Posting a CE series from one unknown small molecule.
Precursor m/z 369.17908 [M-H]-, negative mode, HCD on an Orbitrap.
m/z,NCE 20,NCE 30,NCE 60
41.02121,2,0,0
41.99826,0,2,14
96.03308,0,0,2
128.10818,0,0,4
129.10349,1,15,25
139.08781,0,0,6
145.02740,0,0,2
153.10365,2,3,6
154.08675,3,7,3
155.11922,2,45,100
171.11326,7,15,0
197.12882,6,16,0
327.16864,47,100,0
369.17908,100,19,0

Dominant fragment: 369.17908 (C19H24F3N2O2-) at low energy, 155.11922 (C8H15N2O-) at high energy.
fragments: 327.16864 C17H22F3N2O-; 197.12882 C10H17N2O2-; 171.11326 C8H15N2O2-; 155.11922 C8H15N2O-; 129.10349 C6H13N2O-; 41.99826 CNO-
formula: C19H25F3N2O2
smiles: CCC(C)C(NC(C)=O)C(=O)NC1CC(c2ccc(C(F)(F)F)cc2)C1
